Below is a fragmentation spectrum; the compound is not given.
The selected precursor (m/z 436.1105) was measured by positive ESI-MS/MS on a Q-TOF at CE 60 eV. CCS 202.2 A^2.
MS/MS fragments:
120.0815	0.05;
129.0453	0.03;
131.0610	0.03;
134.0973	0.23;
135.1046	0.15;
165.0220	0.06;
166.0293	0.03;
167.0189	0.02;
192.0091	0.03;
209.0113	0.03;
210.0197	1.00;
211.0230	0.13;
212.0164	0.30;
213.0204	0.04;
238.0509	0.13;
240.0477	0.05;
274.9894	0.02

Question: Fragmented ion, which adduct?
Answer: [M+H]+
Question: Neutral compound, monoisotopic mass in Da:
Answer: 435.1020
Question: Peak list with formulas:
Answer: 209.0113 C9H6ClN2O2+; 135.1046 C9H13N+; 134.0973 C9H12N+; 129.0453 C8H5N2+; 120.0815 C8H10N+
Question: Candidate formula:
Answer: C20H22ClN3O4S
Question: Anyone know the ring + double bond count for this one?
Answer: 11
Question: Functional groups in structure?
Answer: ester, aniline nitrogen, sulfonamide, benzene ring, pyridine, aryl chloride
Question: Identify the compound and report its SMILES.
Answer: O=S(=O)(c1cnc2c(Cl)c(C(=O)OCC)n(C)c2c1)N(C)c1cc(C)cc(C)c1
